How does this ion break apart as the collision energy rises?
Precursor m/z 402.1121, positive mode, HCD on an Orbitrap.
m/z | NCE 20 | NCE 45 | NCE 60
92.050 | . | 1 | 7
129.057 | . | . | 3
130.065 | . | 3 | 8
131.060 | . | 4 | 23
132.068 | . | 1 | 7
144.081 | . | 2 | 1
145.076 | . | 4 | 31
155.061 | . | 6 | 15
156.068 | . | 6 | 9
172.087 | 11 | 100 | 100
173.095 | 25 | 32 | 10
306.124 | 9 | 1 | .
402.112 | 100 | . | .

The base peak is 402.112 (C19H20N3O5S+) when the collision energy is low and 172.087 (C10H10N3+) when it is high.
1. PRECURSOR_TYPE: [M+H]+
2. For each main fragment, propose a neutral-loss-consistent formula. 172.087 C10H10N3+, 155.061 C10H7N2+, 145.076 C9H9N2+
3. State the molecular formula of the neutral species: C19H19N3O5S
4. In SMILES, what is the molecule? COC(=O)c1ccc(S(=O)(=O)Nc2cc(C)nn2-c2ccccc2)cc1OC
